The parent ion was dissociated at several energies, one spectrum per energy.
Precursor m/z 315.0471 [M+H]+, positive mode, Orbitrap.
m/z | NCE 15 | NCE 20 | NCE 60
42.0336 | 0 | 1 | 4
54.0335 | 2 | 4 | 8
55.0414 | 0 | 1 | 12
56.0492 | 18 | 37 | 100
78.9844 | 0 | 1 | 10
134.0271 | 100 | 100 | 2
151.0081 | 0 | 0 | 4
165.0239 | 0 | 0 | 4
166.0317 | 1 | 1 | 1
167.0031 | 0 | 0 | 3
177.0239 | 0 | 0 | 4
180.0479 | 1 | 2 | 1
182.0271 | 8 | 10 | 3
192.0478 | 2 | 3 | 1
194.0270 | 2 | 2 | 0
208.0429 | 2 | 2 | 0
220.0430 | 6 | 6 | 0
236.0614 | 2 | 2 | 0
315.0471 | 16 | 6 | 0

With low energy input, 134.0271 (C4H8NO2S+) is the prominent product ion; with high energy input, 56.0492 (C3H6N+) is.
{"formula": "C12H14N2O4S2", "smiles": "COc1cccc2sc(OC3CN(S(C)(=O)=O)C3)nc12"}
